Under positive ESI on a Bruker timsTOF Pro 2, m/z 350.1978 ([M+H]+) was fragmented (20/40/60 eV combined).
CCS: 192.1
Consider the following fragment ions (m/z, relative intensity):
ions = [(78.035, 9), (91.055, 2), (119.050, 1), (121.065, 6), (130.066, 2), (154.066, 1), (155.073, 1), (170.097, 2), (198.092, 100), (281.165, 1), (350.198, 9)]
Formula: C20H23N5O
Smiles: Cc1cc(CN2CCC(n3cncn3)CC2)ccc1Oc1cccnc1
